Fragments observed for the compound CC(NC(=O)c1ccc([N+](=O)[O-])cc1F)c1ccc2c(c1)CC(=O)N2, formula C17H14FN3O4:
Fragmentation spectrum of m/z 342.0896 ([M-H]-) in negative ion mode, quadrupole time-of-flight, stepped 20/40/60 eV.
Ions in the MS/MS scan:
{{158.061, 1.00};{140.015, 0.51};{120.009, 0.41};{157.053, 0.07};{90.011, 0.04};{342.089, 0.03};{201.067, 0.02}}
Ion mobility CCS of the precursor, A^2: 183.8
